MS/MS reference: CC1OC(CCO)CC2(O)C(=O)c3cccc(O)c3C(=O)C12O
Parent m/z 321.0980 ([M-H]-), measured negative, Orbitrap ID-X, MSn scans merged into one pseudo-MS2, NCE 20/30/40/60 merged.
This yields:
m/z 321.0964: 27 <C16H17O7->; m/z 247.0604: 24 <C13H11O5->; m/z 229.0498: 100 <C13H9O4->; m/z 205.0501: 21 <C11H9O4->; m/z 204.0422: 59 <C11H8O4->; m/z 201.0552: 89 <C12H9O3->; m/z 200.0110: 31 <C11H4O4->; m/z 189.0190: 30 <C10H5O4->; m/z 187.0397: 55 <C11H7O3->; m/z 173.0605: 18 <C11H9O2->; m/z 159.0451: 20 <C10H7O2->; m/z 116.0268: 18 <C8H4O->
